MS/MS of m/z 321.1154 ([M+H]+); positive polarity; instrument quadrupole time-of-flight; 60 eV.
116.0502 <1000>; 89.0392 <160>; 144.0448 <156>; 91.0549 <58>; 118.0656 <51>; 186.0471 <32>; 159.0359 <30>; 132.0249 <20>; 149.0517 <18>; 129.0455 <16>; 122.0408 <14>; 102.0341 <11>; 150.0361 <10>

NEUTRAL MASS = 320.1073
FORMULA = C18H13FN4O
FRAGMENTS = 186.0471 C10H5FN3+; 144.0448 C9H6NO+; 118.0656 C8H8N+
GROUPS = amide, benzene ring, indole, pyrazole, aryl fluoride
SMILES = c1cccc(-c2n[nH]cc2NC(=O)c2ccc3[nH]ccc3c2)c1F
NAME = N-[3-(2-fluorophenyl)-1H-pyrazol-4-yl]-1H-indole-5-carboxamide
